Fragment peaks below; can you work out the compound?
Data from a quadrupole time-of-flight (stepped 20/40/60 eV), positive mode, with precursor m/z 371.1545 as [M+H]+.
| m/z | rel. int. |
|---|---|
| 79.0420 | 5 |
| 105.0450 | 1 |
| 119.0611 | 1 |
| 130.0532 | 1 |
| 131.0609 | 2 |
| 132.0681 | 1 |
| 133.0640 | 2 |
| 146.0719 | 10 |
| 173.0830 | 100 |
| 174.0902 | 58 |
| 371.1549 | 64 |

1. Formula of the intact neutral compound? C19H22N4O2S
2. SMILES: Cn1nc(-c2ccncc2)cc1NS(=O)(=O)c1ccc(C(C)(C)C)cc1
